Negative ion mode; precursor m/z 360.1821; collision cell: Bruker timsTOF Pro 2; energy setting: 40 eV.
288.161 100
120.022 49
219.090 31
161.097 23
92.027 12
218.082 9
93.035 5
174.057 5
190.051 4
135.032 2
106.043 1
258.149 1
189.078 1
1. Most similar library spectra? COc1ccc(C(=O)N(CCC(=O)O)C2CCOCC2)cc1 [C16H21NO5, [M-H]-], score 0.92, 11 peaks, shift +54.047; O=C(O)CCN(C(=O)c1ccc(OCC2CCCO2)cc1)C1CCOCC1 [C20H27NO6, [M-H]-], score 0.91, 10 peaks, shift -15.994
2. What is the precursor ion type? [M-H]-
3. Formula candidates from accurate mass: C20H27NO5 (+1.3 ppm), C11H26F3N7OS (+6.1 ppm), C17H31NO5S (-8.1 ppm), C16H28F5NS (+8.6 ppm), C16H31N3O2S2 (+10.0 ppm); 44 CHNOPSFCl formulas within 10 ppm
4. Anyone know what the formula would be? C20H27NO5
5. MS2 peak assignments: 288.161 C17H22NO3-, 219.090 C12H13NO3-, 161.097 C11H13O-, 120.022 C7H4O2-, 92.027 C6H4O-
6. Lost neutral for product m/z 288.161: C3H4O2
7. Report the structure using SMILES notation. O=C(O)CCN(C(=O)c1ccc(OC2CCCC2)cc1)C1CCOCC1
